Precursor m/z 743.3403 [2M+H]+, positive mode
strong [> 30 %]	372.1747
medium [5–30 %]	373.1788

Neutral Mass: 371.1667
Formula: C20H25N3O2S
Rdbe: 10
Instrument: Bruker timsTOF Pro 2
Collision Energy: 20 eV
Ccs: 271.7
